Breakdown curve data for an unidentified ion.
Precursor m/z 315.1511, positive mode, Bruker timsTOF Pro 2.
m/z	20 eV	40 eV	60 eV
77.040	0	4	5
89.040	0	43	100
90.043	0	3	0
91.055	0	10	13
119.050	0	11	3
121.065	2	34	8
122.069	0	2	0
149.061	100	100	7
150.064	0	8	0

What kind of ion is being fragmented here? [M+H]+. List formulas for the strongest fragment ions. 149.061 C9H9O2+. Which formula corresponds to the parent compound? C18H19FN2O2. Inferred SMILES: COCc1cccc(C(=O)N2CCN(C)c3cc(F)ccc32)c1.
